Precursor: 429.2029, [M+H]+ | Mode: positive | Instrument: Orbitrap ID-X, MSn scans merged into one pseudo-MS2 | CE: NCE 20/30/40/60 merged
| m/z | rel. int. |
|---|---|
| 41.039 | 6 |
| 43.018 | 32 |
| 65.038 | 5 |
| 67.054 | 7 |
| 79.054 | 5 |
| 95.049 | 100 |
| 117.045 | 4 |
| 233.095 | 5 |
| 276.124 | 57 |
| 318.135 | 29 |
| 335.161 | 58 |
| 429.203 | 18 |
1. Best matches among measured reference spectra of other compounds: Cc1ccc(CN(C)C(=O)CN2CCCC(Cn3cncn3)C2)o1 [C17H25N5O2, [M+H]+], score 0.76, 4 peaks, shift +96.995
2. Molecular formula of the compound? C24H24N6O2
3. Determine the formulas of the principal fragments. 335.161 C18H19N6O+, 276.124 C16H14N5+, 95.049 C6H7O+
4. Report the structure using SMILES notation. Cc1ccc(CNC(=O)CCc2nnc3c4cc(-c5ccc(C)c(C)c5)nn4ccn23)o1
